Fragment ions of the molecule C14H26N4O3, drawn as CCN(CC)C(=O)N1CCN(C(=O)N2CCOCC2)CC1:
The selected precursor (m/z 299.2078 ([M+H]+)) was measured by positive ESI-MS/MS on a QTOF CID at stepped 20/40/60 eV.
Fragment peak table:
70.0291 6 C3H4NO+
72.0446 29 C3H6NO+
100.0761 100 C5H10NO+
114.0553 13 C5H8NO2+
212.1402 7 C10H18N3O2+
226.1194 9 C10H16N3O3+
299.2088 27 C14H27N4O3+
